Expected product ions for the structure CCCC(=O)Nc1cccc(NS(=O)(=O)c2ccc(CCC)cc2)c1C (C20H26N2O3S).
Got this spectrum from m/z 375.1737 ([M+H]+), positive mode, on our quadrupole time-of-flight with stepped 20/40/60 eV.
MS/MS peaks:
above 30% of base peak: 121.077 [C7H9N2+] 375.174
5-30%: 94.066 106.064 191.119 191.124 192.124 305.130
below 5%: 81.059 122.090 137.071 160.077 [C10H10NO+]
CCS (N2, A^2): 201.8
